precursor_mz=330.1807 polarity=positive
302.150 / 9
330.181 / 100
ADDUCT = [M+H]+
FORMULA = C18H23N3O3
GROUPS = methoxy, aniline nitrogen, benzene ring, pyrimidine
SMILES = COc1cc(Nc2cc(C3CCC3)nc(C)n2)cc(OC)c1OC
INSTRUMENT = Orbitrap ID-X
COLLISION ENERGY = 20% (normalized)
